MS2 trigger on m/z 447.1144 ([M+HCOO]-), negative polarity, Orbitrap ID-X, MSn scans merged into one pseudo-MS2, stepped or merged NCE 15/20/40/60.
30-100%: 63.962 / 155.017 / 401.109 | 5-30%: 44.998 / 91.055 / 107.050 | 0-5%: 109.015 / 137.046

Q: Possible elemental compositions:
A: C19H19FN4O3S (0.0 ppm), C17H13F3N8O (-0.6 ppm), C11H23FN6O5S2 (+1.6 ppm), C11H23N4O10P (+2.5 ppm), C14H25ClF5O3P (+3.0 ppm); 89 CHNOPSFCl formulas within 5 ppm
Q: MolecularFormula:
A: C19H19FN4O3S
Q: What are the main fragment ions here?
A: 401.109 C19H18FN4O3S-, 155.017 C7H7O2S-, 63.962 O2S-
Q: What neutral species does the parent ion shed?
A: CH2O2 (formic acid from the adduct) to 401.109
Q: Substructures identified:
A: amide; sulfone; benzene ring; aryl fluoride
Q: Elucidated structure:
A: Cc1ccc(S(=O)(=O)CCC(=O)Nc2ncn(Cc3cccc(F)c3)n2)cc1
